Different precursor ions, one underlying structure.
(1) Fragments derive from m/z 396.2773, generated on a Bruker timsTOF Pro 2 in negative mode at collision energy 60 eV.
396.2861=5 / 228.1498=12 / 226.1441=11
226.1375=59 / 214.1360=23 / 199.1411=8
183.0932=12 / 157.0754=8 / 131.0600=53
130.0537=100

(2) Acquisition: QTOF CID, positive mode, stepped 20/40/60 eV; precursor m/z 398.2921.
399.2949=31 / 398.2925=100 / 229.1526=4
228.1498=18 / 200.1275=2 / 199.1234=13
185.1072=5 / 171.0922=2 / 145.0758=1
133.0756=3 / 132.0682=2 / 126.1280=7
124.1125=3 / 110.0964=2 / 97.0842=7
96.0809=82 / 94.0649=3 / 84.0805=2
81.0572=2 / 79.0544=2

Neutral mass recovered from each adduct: 397.2846 from 396.2773 as [M-H]-; 397.2848 from 398.2921 as [M+H]+.
1. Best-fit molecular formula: C23H35N5O
2. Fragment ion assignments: from the [M+H]+ precursor, 228.1498 C14H18N3+; 199.1234 C13H15N2+; 185.1072 C12H13N2+; 126.1280 C8H16N+; 96.0809 C6H10N+
3. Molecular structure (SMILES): C1CN(CC(=O)NC2CCN(C(C)C)CC2)CCC1Cc1nc2ccccc2[nH]1
